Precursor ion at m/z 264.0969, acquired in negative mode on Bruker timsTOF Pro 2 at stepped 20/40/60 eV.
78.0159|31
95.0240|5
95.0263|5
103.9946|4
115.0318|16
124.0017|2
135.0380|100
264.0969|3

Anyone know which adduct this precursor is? [M-H]-. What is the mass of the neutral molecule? 265.1038. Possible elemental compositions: C11H18F2NO2P (-0.5 ppm), C10H14F3N3O2 (+1.4 ppm), C15H17ClFN (+3.1 ppm), C7H16ClN7O2 (-4.6 ppm); 16 CHNOPSFCl formulas within 10 ppm. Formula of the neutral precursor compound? C10H14F3N3O2. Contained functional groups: urea, trifluoromethyl. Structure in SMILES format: C(F)(F)(F)CNC(=O)N(C)Cc1c(C)noc1C.
